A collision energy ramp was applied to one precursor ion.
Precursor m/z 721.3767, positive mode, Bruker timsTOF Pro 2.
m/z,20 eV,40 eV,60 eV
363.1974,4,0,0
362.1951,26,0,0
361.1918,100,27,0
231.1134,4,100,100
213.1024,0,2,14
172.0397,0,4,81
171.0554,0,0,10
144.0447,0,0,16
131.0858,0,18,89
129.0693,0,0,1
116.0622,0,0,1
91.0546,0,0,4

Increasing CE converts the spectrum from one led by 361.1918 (C23H25N2O2+) to one led by 231.1134 (C13H15N2O2+).
ADDUCT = [2M+H]+
FORMULA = C23H24N2O2
NAME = 1-oxo-N-propyl-N-(1,2,3,4-tetrahydronaphthalen-2-yl)-1,2-dihydroisoquinoline-3-carboxamide
SMILES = CCCN(C(=O)c1cc2ccccc2c(=O)[nH]1)C1CCc2ccccc2C1
